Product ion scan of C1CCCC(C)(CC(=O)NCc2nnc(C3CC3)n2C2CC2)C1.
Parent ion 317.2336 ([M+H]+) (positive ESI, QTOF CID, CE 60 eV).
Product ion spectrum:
m/e = 93.046 97.102 110.072 122.073 134.072 137.083 150.104 162.103
Relative = 38 80 83 76 34 38 87 100
assignment = [C5H5N2+] [C7H13+] [C5H8N3+] [C6H8N3+] [C7H8N3+] [C6H9N4+] [C8H12N3+] [C9H12N3+]
Ion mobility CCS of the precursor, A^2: 183.8
